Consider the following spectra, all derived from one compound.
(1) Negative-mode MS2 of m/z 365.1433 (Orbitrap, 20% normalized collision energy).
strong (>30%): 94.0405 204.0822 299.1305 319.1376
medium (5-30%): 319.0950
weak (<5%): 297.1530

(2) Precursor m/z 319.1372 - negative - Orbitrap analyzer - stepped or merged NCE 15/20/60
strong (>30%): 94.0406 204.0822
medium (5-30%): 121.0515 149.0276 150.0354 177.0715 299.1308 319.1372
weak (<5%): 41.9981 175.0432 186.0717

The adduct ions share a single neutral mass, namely 320.1451 from 365.1433 as [M+HCOO]-, 320.1445 from 319.1372 as [M-H]-.
Formula: C16H18F2N4O
Fragments: from the [M+HCOO]- precursor, 319.1376 C16H17F2N4O-, 299.1305 C16H16FN4O-, 94.0405 C4H4N3-
Smiles: CC(NC(=O)C1(c2ccc(F)cc2F)CCCC1)c1ncn[nH]1
